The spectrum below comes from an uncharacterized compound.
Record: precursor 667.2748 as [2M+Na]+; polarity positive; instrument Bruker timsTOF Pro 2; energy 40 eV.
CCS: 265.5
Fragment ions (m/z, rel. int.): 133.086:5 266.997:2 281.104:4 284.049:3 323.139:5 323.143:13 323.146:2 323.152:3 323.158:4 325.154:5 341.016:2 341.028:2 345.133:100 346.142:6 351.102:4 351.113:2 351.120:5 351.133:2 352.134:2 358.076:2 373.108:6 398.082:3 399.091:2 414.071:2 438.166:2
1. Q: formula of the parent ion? C36H36N8NaO4+
2. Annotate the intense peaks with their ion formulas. 345.133 C18H18N4NaO2+, 281.104 C15H13N4O2+
3. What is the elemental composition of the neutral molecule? C18H18N4O2
4. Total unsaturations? 12
5. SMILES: COc1cc(C(=O)Nc2cnn(CC3CC3)c2)c2ccccc2n1
